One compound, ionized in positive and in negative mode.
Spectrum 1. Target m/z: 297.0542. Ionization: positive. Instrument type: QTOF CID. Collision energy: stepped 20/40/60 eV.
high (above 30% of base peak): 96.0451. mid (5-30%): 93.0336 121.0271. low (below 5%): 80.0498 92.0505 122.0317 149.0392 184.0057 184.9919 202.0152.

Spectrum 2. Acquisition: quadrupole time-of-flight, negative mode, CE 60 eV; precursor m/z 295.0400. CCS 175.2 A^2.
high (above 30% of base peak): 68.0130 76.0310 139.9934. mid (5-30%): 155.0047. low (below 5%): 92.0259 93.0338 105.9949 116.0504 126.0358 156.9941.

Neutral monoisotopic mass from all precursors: 296.0469 from 297.0542 as [M+H]+, 296.0473 from 295.0400 as [M-H]-.
Formula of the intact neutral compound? C12H12N2O5S
Identify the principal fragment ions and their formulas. from the [M-H]- precursor, 155.0047 C6H5NO2S-, 139.9934 C6H4O2S-, 92.0259 C6H4O-, 76.0310 C6H4-, 68.0130 C3H2NO-
Which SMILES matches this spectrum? CC(NS(=O)(=O)c1ccc(C(=O)O)cc1)c1ccon1
